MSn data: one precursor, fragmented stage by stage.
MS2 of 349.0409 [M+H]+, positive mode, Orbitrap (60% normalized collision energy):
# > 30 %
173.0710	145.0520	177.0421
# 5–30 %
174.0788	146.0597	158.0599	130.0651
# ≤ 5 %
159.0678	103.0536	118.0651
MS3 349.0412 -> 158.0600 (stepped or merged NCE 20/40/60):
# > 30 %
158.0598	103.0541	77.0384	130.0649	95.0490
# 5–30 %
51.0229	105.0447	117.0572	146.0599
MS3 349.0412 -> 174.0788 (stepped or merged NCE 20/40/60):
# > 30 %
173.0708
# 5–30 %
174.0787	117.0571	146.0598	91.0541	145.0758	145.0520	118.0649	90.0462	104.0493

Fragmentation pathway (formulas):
C16H14ClN2O3S+ -(C6H6ClNO2S)-> C10H8NO+
C16H14ClN2O3S+ -(C6H4ClO2S)-> C10H10N2O+
Which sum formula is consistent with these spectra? C16H13ClN2O3S
Predicted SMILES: O=S(=O)(NCc1cncc(-c2ccco2)c1)c1ccccc1Cl
